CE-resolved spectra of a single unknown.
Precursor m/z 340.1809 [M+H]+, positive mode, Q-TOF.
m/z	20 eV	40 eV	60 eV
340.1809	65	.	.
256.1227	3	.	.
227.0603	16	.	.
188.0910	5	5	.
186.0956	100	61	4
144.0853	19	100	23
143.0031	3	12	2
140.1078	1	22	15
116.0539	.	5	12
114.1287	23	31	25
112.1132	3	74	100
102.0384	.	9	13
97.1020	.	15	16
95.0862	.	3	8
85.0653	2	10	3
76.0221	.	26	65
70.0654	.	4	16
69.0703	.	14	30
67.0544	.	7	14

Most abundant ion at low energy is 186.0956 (C9H16NOS+); at high energy it is 112.1132 (C7H14N+).
{"formula": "C15H25N5O2S", "smiles": "CC1CCCC(C)N1C(=O)CSc1nnnn1C1CCOCC1"}
